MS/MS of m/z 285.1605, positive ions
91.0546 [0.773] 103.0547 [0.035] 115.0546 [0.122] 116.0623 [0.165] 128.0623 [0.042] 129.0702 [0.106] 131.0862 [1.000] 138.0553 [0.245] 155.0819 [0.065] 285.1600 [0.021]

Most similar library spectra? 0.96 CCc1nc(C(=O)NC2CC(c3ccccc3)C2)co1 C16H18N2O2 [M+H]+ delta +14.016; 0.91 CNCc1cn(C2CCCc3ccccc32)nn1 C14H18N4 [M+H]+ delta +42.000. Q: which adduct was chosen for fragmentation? [M+H]+. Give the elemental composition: C17H20N2O2. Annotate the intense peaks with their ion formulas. 155.0819 C7H11N2O2+; 138.0553 C7H8NO2+; 131.0862 C10H11+; 129.0702 C10H9+; 128.0623 C10H8+; 116.0623 C9H8+; 115.0546 C9H7+; 91.0546 C7H7+. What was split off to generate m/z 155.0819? C10H10. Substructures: amide, benzene ring. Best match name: 5-(propan-2-yl)-N-[(1r,3r)-3-phenylcyclobutyl]-1,3-oxazole-4-carboxamide. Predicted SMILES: CC(C)c1ocnc1C(=O)NC1CC(c2ccccc2)C1. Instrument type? Bruker timsTOF Pro 2. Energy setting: stepped 20/40/60 eV. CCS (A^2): 241.5.
